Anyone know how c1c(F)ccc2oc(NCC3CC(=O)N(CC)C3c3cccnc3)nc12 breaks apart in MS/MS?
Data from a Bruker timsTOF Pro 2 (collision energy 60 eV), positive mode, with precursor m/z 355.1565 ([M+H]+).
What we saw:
#m/z	relative abundance	Ion
165.047	100	C8H6FN2O+
118.066	96
117.058	46
130.066	39
111.025	28
95.030	26
83.029	21
138.035	20	C7H5FNO+
146.060	16	C9H8NO+
91.055	13
92.050	13	C6H6N+
120.081	12	C8H10N+
Collision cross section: 184.2
